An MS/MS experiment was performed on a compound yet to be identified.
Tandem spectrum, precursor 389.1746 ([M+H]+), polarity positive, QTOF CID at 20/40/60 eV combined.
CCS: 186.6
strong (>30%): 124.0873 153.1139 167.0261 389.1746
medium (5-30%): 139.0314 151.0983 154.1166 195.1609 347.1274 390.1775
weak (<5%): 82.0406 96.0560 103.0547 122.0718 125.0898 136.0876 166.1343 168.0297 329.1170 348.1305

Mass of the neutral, [M+H]+ basis: 389.1746 - 1.0073 = 388.1673 Da
Tolerance 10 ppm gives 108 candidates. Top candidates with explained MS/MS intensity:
C17H28N2O6S +1.3 ppm, 90%
C20H25ClN4O2 +1.9 ppm, 89%
C19H25N4O3P +2.3 ppm, 90%
Coverage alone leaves C20H25ClN4O2 and C17H28N2O6S tied. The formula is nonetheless C20H25ClN4O2 (+1.9 ppm, RDBE 10).
Which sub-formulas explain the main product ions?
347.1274 C17H20ClN4O2+, loss of propene (C3H6)
329.1170 C17H18ClN4O+, loss of C3H8O
195.1609 C10H19N4+, loss of C10H7ClO2
167.0261 C9H8ClO+, loss of C11H18N4O
153.1139 C7H13N4+, loss of C13H13ClO2
151.0983 C7H11N4+, loss of C13H15ClO2
139.0314 C8H8Cl+, loss of C12H18N4O2
124.0873 C6H10N3+, loss of C14H16ClNO2
103.0547 C8H7+, loss of C12H19ClN4O2
The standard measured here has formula C20H25ClN4O2 and structure CC(C)n1cnnc1C1CCCN(C(=O)Cc2cc(Cl)cc3c2OCC3)C1.
Note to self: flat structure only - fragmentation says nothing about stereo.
